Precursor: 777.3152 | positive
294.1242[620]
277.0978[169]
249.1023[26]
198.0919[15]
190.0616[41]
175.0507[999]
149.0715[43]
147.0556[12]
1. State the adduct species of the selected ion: [2M+H]+
2. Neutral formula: C22H20N4O3
3. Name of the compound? 3-(furan-3-yl)-1-methyl-N-({4-[(2-oxo-1,2-dihydropyridin-1-yl)methyl]phenyl}methyl)-1H-pyrazole-4-carboxamide
4. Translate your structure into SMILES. Cn1cc(C(=O)NCc2ccc(Cn3ccccc3=O)cc2)c(-c2ccoc2)n1
5. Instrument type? Bruker timsTOF Pro 2
6. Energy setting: 60 eV
7. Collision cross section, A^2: 256.4
